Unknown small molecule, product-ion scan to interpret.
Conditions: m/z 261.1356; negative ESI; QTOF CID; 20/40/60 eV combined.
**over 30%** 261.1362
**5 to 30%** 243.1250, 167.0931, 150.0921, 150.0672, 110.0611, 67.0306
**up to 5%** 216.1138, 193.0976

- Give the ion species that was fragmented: [M-H]-
- Formula: C13H18N4O2
- Candidate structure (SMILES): CC(Cn1cccn1)(NC(=O)C1CC=CC1)C(N)=O
